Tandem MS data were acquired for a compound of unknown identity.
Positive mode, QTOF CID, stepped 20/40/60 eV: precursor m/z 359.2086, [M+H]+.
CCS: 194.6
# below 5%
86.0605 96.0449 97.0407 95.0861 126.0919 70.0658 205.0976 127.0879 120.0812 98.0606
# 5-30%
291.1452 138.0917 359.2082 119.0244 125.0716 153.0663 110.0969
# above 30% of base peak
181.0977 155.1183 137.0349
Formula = C19H26N4O3
Smiles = O=C(Nc1ccc(OC2CCCC2)nc1)N1CCC(N2CCCC2=O)C1
Name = N-[6-(cyclopentyloxy)pyridin-3-yl]-2-oxo-[1,3'-bipyrrolidine]-1'-carboxamide
